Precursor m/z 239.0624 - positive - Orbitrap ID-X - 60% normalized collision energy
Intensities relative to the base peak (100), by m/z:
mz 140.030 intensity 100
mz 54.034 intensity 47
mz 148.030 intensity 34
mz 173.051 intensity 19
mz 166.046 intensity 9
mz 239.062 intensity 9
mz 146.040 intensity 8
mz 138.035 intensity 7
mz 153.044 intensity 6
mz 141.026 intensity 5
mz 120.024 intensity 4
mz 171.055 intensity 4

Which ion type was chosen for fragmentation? [M+H]+
Deduce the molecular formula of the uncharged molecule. C11H8F2N2O2
Report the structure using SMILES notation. Cc1cn(-c2c(F)cccc2F)nc1C(=O)O
Q: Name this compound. 1-(2,6-difluorophenyl)-4-methyl-1H-pyrazole-3-carboxylic acid
